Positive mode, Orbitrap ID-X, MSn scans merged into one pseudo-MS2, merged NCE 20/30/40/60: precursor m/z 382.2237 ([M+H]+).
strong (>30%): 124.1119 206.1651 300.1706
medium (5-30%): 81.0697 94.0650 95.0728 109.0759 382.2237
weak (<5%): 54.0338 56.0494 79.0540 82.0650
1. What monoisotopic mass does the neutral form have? 381.2165
2. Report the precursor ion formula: C21H28N5O2+
3. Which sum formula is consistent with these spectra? C21H27N5O2
4. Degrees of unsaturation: 11
5. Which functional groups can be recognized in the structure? methoxy; tertiary amine; benzene ring; piperidine; pyrazole; pyrimidine
6. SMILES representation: C(Cn1cc(C)cn1)N1CCC(Cn2cnc3cc(OC)ccc3c2=O)CC1
